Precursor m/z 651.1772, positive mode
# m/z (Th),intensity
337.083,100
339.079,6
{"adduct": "[2M+Na]+", "neutral_mass": "314.0936", "formula": "C13H18N2O5S", "precursor_ion": "C26H36N4NaO10S2+", "instrument": "Bruker timsTOF Pro 2", "collision_energy": "20 eV", "ccs": "237.2"}
